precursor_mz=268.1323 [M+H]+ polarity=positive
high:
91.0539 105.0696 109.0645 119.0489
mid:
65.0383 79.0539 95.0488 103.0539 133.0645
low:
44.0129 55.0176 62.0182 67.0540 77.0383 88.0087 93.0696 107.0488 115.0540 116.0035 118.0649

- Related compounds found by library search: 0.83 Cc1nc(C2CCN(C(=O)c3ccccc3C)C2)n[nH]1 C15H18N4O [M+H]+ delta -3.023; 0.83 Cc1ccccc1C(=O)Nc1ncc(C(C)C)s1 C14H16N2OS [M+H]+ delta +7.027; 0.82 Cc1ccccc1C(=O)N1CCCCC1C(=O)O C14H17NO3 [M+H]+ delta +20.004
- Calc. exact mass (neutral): 267.1259
- Which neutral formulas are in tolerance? C12H17F4NO (+1.5 ppm), C17H17NO2 (-3.4 ppm), C8H19FN5O2P (-3.8 ppm), C11H22ClNO4 (+4.8 ppm); 10 CHNOPSFCl formulas within 5 ppm
- Elemental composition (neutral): C17H17NO2
- Which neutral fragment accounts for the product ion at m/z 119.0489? C9H11NO
- Report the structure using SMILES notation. Cc1cccc(C(=O)NC2COc3ccccc3C2)c1
- Instrument: Orbitrap ID-X
- Collision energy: 60% (normalized)
